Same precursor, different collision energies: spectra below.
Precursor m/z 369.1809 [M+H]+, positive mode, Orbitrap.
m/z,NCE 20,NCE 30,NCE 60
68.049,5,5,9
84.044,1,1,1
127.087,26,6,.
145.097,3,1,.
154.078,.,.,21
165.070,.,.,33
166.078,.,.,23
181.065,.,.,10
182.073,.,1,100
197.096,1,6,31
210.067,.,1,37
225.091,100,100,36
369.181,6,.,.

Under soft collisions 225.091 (C15H13O2+) leads; under hard collisions 182.073 (C13H10O+) leads.
Fragments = 225.091 C15H13O2+, 210.067 C14H10O2+, 197.096 C14H13O+, 182.073 C13H10O+, 181.065 C13H9O+, 166.078 C13H10+, 165.070 C13H9+, 154.078 C12H10+
Formula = C21H24N2O4
Smiles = c1cccc(-c2ccc(OC)cc2C(=O)N2CC(O)C(CC(N)=O)C2)c1C
